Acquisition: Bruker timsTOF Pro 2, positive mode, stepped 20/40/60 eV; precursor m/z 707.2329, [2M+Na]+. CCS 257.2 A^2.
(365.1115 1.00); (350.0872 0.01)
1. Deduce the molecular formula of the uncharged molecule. C18H18N2O5
2. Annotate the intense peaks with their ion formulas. 365.1115 C18H18N2NaO5+
